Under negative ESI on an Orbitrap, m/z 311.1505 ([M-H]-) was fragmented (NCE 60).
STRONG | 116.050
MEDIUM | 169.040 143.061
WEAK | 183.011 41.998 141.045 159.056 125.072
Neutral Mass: 312.1586
Precursor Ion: C17H19N4O2-
Fragments: 169.040 C10H5N2O-, 143.061 C9H7N2-, 116.050 C8H6N-, 41.998 CNO-
Diagnostic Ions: 41.998 = cyanate
Formula: C17H20N4O2
Rdbe: 10
Groups: amide; benzene ring; piperidine; pyrazole
Smiles: CC(=O)N1CCC(NC(=O)c2ccccc2-c2cn[nH]c2)CC1
